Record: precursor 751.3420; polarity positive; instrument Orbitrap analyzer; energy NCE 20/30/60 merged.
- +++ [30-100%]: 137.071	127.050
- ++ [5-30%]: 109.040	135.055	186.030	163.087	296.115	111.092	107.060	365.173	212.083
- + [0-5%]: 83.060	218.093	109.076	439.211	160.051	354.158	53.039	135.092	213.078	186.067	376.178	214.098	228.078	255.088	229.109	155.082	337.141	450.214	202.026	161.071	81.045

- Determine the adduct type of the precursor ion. [M+H]+
- Formula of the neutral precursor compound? C37H42N12O6
- Proposed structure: CCn1nc(C)cc1C(=O)Nc1nc2cc(C(N)=O)ccc2n1CC=CCn1c(NC(=O)c2cc(C)nn2CC)nc2cc(C(N)=O)cc(OCCCO)c21
- Can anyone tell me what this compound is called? STING agonist-3
